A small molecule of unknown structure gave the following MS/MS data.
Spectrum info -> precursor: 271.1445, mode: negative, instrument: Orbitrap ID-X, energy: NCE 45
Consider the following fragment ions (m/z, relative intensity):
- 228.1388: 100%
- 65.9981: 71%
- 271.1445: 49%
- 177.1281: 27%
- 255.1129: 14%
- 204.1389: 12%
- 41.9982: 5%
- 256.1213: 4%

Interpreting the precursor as [M-H]- gives M = 271.1445 + 1.0073, i.e. 272.1518 Da.
Candidate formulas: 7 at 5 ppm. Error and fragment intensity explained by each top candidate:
C13H24ClF3 -0.3 ppm, 6%
C16H20N2O2 -2.6 ppm, 100%
C7H22FN6O2P -3.0 ppm, 64%
C9H17FN8O +3.1 ppm, 44%
C8H22ClFN6O -3.6 ppm, 61%
On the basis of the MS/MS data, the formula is C16H20N2O2 (-2.6 ppm; 8 rings and double bonds).
Given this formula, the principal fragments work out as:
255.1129 C15H15N2O2-, loss of CH4
228.1388 C15H18NO-, loss of isocyanic acid (CHNO)
204.1389 C13H18NO-, loss of C3HNO
177.1281 C12H17O-, loss of C4H2N2O
65.9981 C3NO-, loss of C13H19NO
Substructure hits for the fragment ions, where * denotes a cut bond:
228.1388 *C(C#N)=Cc1cc(C(C)C)c(O)c(C(C)C)c1
177.1281 *c1cc(C(C)C)c(O)c(C(C)C)c1
65.9981 *C=C(*)C(N)=O
Solution: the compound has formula C16H20N2O2 and SMILES CC(C)c1cc(C=C(C#N)C(N)=O)cc(C(C)C)c1O.
